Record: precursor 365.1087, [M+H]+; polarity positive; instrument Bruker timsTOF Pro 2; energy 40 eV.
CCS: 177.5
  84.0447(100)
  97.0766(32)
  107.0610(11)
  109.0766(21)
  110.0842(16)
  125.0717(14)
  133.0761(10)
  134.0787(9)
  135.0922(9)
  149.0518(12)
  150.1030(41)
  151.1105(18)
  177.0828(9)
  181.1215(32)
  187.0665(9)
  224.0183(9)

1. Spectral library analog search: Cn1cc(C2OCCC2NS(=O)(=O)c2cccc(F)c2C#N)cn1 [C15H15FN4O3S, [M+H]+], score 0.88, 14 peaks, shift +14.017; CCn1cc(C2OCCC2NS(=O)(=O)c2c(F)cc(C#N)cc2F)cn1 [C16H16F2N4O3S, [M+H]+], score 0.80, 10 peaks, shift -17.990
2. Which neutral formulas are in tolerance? C11H12F4N8O2 (-1.4 ppm), C14H20O11 (+2.4 ppm), C16H17FN4O3S (+2.4 ppm), C19H13F5N2 (+4.2 ppm), C11H26ClN2O5PS (+7.0 ppm); 129 CHNOPSFCl formulas within 10 ppm
3. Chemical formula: C16H17FN4O3S
4. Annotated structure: CCn1cc(C2OCCC2NS(=O)(=O)c2cccc(F)c2C#N)cn1
